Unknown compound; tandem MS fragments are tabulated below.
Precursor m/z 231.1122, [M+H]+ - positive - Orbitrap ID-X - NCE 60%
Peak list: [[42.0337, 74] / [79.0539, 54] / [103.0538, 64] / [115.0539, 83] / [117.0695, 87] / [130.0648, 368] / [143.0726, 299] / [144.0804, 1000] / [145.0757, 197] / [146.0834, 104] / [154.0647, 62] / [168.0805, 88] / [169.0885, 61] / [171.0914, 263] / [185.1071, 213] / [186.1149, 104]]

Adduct [M+H]+ -> M = 231.1122 - 1.0073 = 230.1049 Da
Accurate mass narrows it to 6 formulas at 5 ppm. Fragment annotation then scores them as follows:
C8H15ClN6 +1.1 ppm, 4%
C13H14N2O2 -2.6 ppm, 100%
C6H11FN8O +4.1 ppm, 85%
Peak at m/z 185.1071: consistent with C12H13N2+ from C13H14N2O2, impossible for C6H11FN8O.
Consensus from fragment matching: C13H14N2O2 (-2.6 ppm error, RDBE 8).
Main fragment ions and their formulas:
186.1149 C12H14N2+, loss of CHO2
185.1071 C12H13N2+, loss of formic acid (or H2O + CO) (CH2O2)
171.0914 C11H11N2+, loss of acetic acid (C2H4O2)
169.0885 C12H11N+, loss of CH4NO2
168.0805 C12H10N+, loss of CH5NO2
154.0647 C11H8N+, loss of C2H7NO2
103.0538 C8H7+, loss of C5H8N2O2
79.0539 C6H7+, loss of C7H8N2O2
Observed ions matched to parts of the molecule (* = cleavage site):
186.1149 *Cc1ccc(-n2nc(C)cc2C)cc1
185.1071 *Cc1ccc(-n2nc(C)cc2C)cc1
171.0914 *c1ccc(-n2nc(C)cc2C)cc1
79.0539 *c1ccc(*)cc1
Identified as Cc1cc(C)n(-c2ccc(CC(=O)O)cc2)n1 (molecular formula C13H14N2O2).
